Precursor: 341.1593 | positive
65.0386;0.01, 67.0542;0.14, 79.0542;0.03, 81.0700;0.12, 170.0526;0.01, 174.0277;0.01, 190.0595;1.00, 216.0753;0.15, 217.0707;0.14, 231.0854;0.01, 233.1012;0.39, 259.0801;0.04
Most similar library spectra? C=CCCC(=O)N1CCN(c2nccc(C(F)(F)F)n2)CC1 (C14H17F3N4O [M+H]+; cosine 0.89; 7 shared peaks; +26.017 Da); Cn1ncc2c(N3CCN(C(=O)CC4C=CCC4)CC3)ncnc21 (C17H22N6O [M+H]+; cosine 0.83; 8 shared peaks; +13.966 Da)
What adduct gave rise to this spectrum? [M+H]+
Which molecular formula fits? C16H19F3N4O
What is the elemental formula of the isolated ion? C16H20F3N4O+
Chemical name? 2-(cyclopent-2-en-1-yl)-1-{4-[4-(trifluoromethyl)pyrimidin-2-yl]piperazin-1-yl}ethan-1-one
SMILES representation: O=C(CC1C=CCC1)N1CCN(c2nccc(C(F)(F)F)n2)CC1
Instrument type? Bruker timsTOF Pro 2
Energy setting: 40 eV
CCS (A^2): 179.6
